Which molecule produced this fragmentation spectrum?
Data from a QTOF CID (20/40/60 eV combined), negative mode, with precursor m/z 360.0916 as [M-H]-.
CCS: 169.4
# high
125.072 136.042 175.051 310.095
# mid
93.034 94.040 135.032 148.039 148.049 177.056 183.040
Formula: C16H13F2N5O3
Smiles: NC(=O)c1ccc(OCc2nnnn2-c2ccc(OC(F)F)cc2)cc1
